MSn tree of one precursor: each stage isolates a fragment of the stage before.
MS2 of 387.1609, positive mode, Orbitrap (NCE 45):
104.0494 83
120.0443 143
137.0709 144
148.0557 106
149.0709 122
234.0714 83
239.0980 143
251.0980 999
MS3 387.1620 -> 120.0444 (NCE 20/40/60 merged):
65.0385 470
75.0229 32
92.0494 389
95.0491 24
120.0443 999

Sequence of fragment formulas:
C23H20FN4O+ -(C16H14FN3)-> C7H6NO+
- What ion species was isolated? [M+H]+
- So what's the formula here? C23H19FN4O
- Suggested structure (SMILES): O=C(Cc1cccnc1)NCc1cn(-c2ccccc2)nc1-c1ccc(F)cc1
